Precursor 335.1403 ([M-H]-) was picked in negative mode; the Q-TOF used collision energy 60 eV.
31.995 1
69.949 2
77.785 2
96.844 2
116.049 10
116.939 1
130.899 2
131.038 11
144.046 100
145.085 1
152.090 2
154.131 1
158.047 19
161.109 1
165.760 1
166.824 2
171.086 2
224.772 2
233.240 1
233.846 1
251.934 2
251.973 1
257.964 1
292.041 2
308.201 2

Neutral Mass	336.1474
Formula	C20H20N2O3
Fragments	158.047 C9H6N2O-, 144.046 C9H6NO-, 131.038 C8H5NO-, 116.049 C8H6N-
Smiles	COc1ccc2[nH]cc(CC(=O)NC3c4ccccc4CC3O)c2c1
